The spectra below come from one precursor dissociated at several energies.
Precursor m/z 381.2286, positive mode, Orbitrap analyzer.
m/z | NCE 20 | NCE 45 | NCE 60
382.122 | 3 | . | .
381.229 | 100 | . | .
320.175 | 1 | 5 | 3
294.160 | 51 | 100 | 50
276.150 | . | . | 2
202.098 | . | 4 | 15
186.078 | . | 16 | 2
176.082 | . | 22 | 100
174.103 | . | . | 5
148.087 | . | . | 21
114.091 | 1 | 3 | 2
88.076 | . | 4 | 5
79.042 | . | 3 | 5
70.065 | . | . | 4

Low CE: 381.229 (C22H29N4O2+) most intense. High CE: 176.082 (C9H10N3O+) most intense.
Adduct	[M+H]+
Fragments	294.160 C18H20N3O+; 202.098 C11H12N3O+; 186.078 C11H10N2O+; 176.082 C9H10N3O+; 148.087 C8H10N3+
Formula	C22H28N4O2
Class	Piperazines
Smiles	c1c(C)cccc1C1CC(=O)c2c(C)nc(N3CCN(CCO)CC3)nc2C1
